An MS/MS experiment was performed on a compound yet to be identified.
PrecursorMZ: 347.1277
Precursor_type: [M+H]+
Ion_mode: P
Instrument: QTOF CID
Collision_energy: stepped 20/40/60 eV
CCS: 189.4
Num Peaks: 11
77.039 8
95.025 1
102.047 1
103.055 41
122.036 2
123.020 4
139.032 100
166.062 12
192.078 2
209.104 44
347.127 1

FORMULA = C17H19ClN4O2
RDBE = 10
NAME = 6-{4-[1-(4-chlorophenyl)ethyl]piperazine-1-carbonyl}-2,3-dihydropyridazin-3-one
SMILES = N1(C(=O)c2ccc(=O)[nH]n2)CCN(C(C)c2ccc(Cl)cc2)CC1
